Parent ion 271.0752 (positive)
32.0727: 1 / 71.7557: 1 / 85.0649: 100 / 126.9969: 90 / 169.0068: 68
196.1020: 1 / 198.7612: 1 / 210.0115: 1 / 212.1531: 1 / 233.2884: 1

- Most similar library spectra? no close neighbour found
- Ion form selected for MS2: [M+H]+
- Mass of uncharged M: 270.0674
- Which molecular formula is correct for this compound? C11H14N2O4S
- What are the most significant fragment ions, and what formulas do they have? 169.0068 C6H5N2O2S+, 126.9969 C4H3N2OS+, 85.0649 C5H9O+
- Propose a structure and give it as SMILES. COC1CC(OC(=O)c2csc(NC(C)=O)n2)C1
- Instrument: Bruker timsTOF Pro 2
- Which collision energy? 20/40/60 eV combined
- CCS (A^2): 161.3
